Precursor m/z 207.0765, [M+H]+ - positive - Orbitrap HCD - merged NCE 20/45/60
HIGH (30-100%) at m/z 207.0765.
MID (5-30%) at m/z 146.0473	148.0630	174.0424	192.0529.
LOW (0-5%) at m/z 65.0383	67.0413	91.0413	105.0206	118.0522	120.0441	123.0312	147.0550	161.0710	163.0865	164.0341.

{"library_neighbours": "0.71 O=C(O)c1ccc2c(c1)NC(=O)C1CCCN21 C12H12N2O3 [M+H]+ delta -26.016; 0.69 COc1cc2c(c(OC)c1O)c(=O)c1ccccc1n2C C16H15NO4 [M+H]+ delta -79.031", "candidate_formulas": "C10H10N2O3 (+0.4 ppm), C8H12F2N2S (+1.4 ppm), C5H11ClN6O (+4.5 ppm)", "formula": "C10H10N2O3", "fragments": "192.0529 C9H8N2O3+, 174.0424 C9H6N2O2+, 163.0865 C9H11N2O+, 148.0630 C8H8N2O+, 146.0473 C8H6N2O+", "smiles": "CN(C)c1nc2cccc(C(=O)O)c2o1", "name": "2-(Dimethylamino)-1,3-benzoxazole-7-carboxylic acid"}
